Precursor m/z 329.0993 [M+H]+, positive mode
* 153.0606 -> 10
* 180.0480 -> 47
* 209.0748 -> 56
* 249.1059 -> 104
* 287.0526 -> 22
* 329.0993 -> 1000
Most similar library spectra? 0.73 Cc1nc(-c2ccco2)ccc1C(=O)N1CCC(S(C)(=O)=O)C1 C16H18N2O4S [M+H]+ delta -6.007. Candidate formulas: C14H18ClFN4S (-1.4 ppm), C14H20N2O3S2 (+1.5 ppm), C11H13FN6O5 (-3.4 ppm), C11H18F2N2O5S (+4.8 ppm); 43 CHNOPSFCl formulas within 5 ppm. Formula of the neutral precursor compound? C14H20N2O3S2. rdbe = 6. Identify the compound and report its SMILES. Cc1nc(CC2CC2)sc1C(=O)N1CCC(S(C)(=O)=O)C1. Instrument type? Orbitrap ID-X. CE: 20% (normalized).
